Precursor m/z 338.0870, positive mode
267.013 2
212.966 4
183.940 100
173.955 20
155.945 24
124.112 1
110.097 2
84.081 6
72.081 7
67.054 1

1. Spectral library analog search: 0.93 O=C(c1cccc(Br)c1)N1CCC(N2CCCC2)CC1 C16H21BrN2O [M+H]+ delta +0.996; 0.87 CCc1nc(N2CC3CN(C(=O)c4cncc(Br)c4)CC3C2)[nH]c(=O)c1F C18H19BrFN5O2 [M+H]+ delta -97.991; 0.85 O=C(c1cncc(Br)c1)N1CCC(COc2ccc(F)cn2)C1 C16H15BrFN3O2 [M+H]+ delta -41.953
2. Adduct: [M+H]+
3. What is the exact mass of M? 337.0790
4. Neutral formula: C15H20BrN3O
5. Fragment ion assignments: 183.940 C6H3BrNO+; 155.945 C5H3BrN+; 72.081 C4H10N+
6. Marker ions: 84.081 = tetrahydropyridinium (piperidine type)
7. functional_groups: amide; tertiary amine; pyridine; piperidine; pyrrolidine; aryl bromide
8. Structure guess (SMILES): N1(C2CCN(C(=O)c3cncc(Br)c3)CC2)CCCC1
9. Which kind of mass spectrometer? Orbitrap ID-X
10. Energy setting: NCE 60
